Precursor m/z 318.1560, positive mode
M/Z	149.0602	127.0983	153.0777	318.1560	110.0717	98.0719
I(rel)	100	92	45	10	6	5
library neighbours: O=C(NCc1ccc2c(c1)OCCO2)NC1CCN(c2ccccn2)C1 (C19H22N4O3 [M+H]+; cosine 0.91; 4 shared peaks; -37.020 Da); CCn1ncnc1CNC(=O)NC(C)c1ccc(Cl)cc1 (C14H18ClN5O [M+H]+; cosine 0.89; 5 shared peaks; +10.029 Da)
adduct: [M+H]+
formula: C15H19N5O3
fragments: 153.0777 C6H9N4O+, 149.0602 C9H9O2+, 127.0983 C5H11N4+, 110.0717 C5H8N3+, 98.0719 C4H8N3+
smiles: n1(CC)cnnc1CNC(=O)NCc1ccc2c(c1)OCCO2
instrument: Bruker timsTOF Pro 2
collision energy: 20 eV
ccs: 175.1
